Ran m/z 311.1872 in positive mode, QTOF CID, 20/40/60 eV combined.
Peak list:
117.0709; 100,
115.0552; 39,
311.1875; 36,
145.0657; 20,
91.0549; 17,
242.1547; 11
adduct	[M+H]+
formula	C18H22N4O
smiles	O=C(N1CCCC(Cn2cncn2)C1)C1(c2ccccc2)CC1
